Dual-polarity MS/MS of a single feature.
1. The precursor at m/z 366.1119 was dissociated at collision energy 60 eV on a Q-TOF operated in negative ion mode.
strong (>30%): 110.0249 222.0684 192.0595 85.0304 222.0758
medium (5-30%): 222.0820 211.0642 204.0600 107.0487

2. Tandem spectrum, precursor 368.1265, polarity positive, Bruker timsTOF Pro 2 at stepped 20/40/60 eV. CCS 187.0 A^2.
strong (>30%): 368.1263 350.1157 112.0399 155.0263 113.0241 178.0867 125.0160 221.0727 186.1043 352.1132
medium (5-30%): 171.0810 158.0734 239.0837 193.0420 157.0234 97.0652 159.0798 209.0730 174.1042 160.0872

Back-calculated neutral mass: 367.1192 from 366.1119 as [M-H]-; 367.1192 from 368.1265 as [M+H]+.
Question: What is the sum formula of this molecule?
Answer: C18H22ClNO5
Question: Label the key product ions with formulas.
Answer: from the [M+H]+ precursor, 350.1157 C18H21ClNO4+; 178.0867 C10H12NO2+; 155.0263 C8H8ClO+; 113.0241 C5H5O3+; 112.0399 C5H6NO2+
Question: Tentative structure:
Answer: COc1ccc(Cl)cc1C1(CNC(=O)C2CC2C(=O)O)CCOCC1
